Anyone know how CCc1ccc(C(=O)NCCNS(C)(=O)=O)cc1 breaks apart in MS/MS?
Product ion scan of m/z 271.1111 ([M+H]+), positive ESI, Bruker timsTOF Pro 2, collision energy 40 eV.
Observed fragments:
77.0389 10 C6H5+
79.0547 19 C6H7+
103.0548 15 C8H7+
105.0704 48 C8H9+
133.0653 100 C9H9O+
Ion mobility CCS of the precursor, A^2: 162.4
